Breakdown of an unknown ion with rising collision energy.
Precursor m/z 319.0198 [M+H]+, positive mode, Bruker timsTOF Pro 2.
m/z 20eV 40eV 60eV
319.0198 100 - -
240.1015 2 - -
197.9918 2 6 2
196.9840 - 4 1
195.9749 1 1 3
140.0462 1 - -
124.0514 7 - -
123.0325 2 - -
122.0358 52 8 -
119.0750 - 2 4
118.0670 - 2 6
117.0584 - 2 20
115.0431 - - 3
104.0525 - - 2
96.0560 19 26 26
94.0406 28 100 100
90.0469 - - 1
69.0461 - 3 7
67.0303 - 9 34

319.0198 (C13H12BrN4O+) is most intense at low collision energy but is overtaken by 94.0406 (C4H4N3+) at high collision energy.
Fragments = 122.0358 C5H4N3O+, 117.0584 C8H7N+, 96.0560 C4H6N3+, 94.0406 C4H4N3+
Formula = C13H11BrN4O
Smiles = Nc1nccnc1C(=O)N1CCc2cc(Br)ccc21
